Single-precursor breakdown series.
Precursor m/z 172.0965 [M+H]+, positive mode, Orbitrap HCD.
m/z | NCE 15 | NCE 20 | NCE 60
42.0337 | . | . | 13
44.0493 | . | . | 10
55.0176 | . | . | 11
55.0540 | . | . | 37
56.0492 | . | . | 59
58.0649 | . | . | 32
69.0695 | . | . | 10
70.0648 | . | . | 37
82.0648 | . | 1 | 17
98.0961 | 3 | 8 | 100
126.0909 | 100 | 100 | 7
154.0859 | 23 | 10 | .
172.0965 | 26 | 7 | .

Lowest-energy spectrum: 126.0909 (C7H12NO+) on top. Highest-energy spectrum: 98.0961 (C6H12N+) on top.
FRAGMENTS: 154.0859 C8H12NO2+, 126.0909 C7H12NO+, 98.0961 C6H12N+, 82.0648 C5H8N+, 70.0648 C4H8N+, 58.0649 C3H8N+, 56.0492 C3H6N+, 55.0540 C4H7+
FORMULA: C8H13NO3
SMILES: CC(C(=O)O)N1CCCCC1=O
